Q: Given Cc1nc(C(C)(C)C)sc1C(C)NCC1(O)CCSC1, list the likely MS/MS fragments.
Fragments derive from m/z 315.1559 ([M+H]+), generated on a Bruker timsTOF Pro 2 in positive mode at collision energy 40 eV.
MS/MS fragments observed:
30-100%: 156.0851. 5-30%: 100.0224,141.0614,158.0808. 0-5%: 101.0429,126.0378,160.0792.
CCS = 179.5
